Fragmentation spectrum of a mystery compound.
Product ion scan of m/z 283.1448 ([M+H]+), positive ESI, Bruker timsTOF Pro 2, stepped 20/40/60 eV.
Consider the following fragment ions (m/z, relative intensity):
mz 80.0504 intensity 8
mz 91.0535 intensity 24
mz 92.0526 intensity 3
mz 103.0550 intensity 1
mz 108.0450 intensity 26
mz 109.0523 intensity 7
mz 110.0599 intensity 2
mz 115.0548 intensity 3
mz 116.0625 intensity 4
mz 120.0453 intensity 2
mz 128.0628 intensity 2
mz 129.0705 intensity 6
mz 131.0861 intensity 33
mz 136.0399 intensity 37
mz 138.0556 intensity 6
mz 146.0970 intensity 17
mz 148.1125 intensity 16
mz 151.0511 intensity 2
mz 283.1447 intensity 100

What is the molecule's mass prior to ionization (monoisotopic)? 282.1368. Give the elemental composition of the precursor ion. C17H19N2O2+. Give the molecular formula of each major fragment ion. 136.0399 C7H6NO2+; 131.0861 C10H11+; 108.0450 C6H6NO+. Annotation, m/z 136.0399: C7H6NO2+. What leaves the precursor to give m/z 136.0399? C10H13N. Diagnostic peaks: 91.0535 = benzyl/tropylium. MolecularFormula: C17H18N2O2. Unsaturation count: 10. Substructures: amide; benzene ring; pyridine; pyrrolidine. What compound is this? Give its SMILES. Cc1cc(=O)[nH]cc1C(=O)N1CCCC1c1ccccc1.
